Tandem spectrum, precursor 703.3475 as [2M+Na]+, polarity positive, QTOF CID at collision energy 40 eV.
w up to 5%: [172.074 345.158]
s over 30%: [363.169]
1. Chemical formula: C20H24N2O3
2. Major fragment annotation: 363.169 C20H24N2NaO3+, 172.074 C9H11NNaO+
3. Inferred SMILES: COc1ccc(C)cc1CCNC(=O)NC1c2ccccc2CC1O
4. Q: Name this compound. 3-[(1R,2S)-2-hydroxy-2,3-dihydro-1H-inden-1-yl]-1-[2-(2-methoxy-5-methylphenyl)ethyl]urea
